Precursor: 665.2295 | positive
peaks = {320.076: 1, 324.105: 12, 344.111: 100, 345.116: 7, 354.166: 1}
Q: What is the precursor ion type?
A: [2M+Na]+
Q: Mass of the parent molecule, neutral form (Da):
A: 321.1210
Q: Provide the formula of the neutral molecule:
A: C14H21F2NO3S
Q: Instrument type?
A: Bruker timsTOF Pro 2
Q: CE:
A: 40 eV
Q: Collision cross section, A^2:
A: 242.0
